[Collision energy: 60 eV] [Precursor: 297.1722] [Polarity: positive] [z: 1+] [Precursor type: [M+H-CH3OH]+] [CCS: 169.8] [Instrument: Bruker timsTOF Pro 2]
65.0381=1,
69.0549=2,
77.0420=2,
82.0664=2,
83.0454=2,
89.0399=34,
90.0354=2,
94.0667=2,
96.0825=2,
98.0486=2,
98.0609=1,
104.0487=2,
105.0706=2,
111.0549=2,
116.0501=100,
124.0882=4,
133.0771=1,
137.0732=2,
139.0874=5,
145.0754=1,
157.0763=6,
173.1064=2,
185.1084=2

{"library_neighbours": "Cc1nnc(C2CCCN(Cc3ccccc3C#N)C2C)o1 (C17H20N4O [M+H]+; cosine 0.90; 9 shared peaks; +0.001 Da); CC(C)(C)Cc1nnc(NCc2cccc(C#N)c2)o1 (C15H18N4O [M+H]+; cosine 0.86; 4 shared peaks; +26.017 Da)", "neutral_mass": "328.1899", "candidate_formulas": "C18H24N4O2 (+3.7 ppm), C14H29FO7 (+4.3 ppm), C13H30FN2O4P (-4.8 ppm), C13H24F4N4O (+7.7 ppm); 27 CHNOPSFCl formulas within 10 ppm", "formula": "C18H24N4O2", "fragments": "157.0763 C10H9N2+; 124.0882 C6H10N3+; 116.0501 C8H6N+; 89.0399 C7H5+", "groups": "amide, methoxy, primary amine, benzene ring, pyrazole", "smiles": "C(=O)(NCc1cn(C)nc1CC)C1(N)CCc2c(OC)cccc21"}
